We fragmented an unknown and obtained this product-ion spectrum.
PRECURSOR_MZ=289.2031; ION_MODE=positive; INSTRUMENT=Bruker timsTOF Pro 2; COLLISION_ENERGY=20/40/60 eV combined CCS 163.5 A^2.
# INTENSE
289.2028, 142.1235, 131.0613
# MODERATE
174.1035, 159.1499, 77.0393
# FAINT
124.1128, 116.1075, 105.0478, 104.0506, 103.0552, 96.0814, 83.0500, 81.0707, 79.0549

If [M+H]+ is correct, the neutral compound is 289.2031 - 1.0073 = 288.1958 Da.
9 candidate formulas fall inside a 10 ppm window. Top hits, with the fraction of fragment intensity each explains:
C13H25FN4O2 -1.1 ppm, 53%
C16H24N4O +2.8 ppm, 100%
C14H29N2O2P -2.9 ppm, 57%
C9H21FN10 +8.2 ppm, 59%
Discriminating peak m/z 83.0500: C16H24N4O explains as C5H7O+; C9H21FN10 has no candidate.
Formula C16H24N4O matches the most product ion signal (+2.8 ppm, 7 rings plus double bonds).
With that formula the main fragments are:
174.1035 C10H12N3+, loss of C6H13NO
159.1499 C8H19N2O+, loss of C8H6N2
142.1235 C8H16NO+, loss of C8H9N3
131.0613 C8H7N2+, loss of C8H18N2O
77.0393 C6H5+, loss of C10H20N4O; phenyl
Annotation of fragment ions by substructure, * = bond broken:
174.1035 *CCNCc1cccc2cn[nH]c12
159.1499 *NCCN1CCC(CO)CC1
142.1235 *CCN1CCC(CO)CC1
131.0613 *Cc1cccc2cn[nH]c12
Identified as OCC1CCN(CCNCc2cccc3cn[nH]c23)CC1 (molecular formula C16H24N4O).
